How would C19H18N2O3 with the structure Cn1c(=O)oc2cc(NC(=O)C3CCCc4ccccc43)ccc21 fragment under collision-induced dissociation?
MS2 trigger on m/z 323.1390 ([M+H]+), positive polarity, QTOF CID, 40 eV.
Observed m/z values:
91.0555,0.13 = C7H7+;
108.0455,0.06 = C6H6NO+;
116.0629,0.04 = C9H8+;
121.0769,0.16 = C7H9N2+;
129.0706,0.04 = C10H9+;
131.0862,1.00 = C10H11+;
165.0667,0.13 = C8H9N2O2+
Ion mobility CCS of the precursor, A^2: 180.7
